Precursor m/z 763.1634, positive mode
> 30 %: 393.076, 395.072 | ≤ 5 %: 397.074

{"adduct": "[2M+Na]+", "formula": "C15H19ClN4O3S", "instrument": "Bruker timsTOF Pro 2", "collision_energy": "20/40/60 eV combined", "ccs": "267.9"}
